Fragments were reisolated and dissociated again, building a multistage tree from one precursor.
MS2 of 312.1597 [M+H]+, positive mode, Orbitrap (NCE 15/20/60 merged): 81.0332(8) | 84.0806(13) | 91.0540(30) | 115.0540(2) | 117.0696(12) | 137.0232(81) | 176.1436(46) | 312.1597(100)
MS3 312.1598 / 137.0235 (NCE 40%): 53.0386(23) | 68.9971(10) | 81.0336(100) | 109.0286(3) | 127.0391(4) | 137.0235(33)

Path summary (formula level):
C19H22NO3+, minus C12H17N gives C7H5O3+
1. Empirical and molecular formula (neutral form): C19H21NO3
2. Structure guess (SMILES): c1cccc(CC2CCCCN2C(=O)c2ccc(O)cc2O)c1
